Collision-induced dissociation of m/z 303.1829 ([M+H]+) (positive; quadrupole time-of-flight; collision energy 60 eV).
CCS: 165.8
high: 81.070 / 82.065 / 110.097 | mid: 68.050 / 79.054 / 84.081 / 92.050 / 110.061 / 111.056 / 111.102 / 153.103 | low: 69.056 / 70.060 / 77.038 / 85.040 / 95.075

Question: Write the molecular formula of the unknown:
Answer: C16H22N4O2
Question: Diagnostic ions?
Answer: 84.081 = tetrahydropyridinium (piperidine type)
Question: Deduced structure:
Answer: Cc1cccc(OC2CCN(C(C)c3nnc(C)o3)CC2)n1
